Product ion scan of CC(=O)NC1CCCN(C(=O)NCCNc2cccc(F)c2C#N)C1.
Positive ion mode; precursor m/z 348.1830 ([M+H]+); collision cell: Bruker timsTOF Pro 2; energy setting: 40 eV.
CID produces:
m/z: 84.081 169.098 127.087 126.092 143.118 212.140 153.103
Relative: 999 984 778 384 237 218 126
label: [C5H10N+] [C8H13N2O2+] [C6H11N2O+] [C7H12NO+] [C7H15N2O+] [C10H18N3O2+] -
CCS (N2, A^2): 177.5
